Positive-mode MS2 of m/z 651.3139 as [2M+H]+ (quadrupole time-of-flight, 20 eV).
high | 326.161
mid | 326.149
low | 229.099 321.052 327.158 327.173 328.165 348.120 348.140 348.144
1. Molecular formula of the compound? C17H19N5O2
2. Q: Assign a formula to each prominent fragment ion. 326.161 C17H20N5O2+
